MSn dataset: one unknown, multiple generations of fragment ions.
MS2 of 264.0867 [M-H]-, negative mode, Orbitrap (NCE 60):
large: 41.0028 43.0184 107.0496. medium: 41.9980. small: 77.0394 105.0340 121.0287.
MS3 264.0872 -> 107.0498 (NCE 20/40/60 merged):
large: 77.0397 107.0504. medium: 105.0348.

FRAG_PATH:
C13H14NO5- -(C6H7NO4)-> C7H7O-
- Identify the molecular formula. C13H15NO5
- Proposed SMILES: O=C(O)C1CN(C(=O)OCc2ccccc2)CCO1
